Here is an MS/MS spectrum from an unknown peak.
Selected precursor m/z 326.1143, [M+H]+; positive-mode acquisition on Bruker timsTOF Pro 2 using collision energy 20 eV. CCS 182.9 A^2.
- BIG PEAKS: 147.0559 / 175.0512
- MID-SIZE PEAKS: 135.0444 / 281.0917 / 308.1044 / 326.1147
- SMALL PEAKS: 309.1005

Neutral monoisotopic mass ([M+H]+): 326.1143 - 1.0073 = 325.1070 Da
At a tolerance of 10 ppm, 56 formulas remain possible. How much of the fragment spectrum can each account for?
C10H15N9O2S +0.3 ppm, 91%
C14H16FN3O5 -1.2 ppm, 91%
C17H15N3O4 +2.4 ppm, 91%
C12H16ClN7O2 +5.0 ppm, 91%
C11H16N7O3P +5.5 ppm, 91%
Candidate C17H15N3O4 preferred (+2.4 ppm, RDBE 12); candidates such as C10H15N9O2S achieve the same coverage only with more heteroatom kinds.
Can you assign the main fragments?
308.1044 C17H14N3O3+, loss of water (H2O)
175.0512 C9H7N2O2+, loss of C8H9NO2
147.0559 C8H7N2O+, loss of C9H9NO3
135.0444 C8H7O2+, loss of C9H9N3O2
Which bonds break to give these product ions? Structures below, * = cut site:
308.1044 *C(=O)c1ccc(CNC(=O)Cn2c(=O)[nH]c3ccccc32)cc1
175.0512 *C(=O)Cn1c(=O)[nH]c2ccccc21
147.0559 *Cn1c(=O)[nH]c2ccccc21
135.0444 *Cc1ccc(C(=O)O)cc1
Spectrum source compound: O=C(Cn1c(=O)[nH]c2ccccc21)NCc1ccc(C(=O)O)cc1, C17H15N3O4.
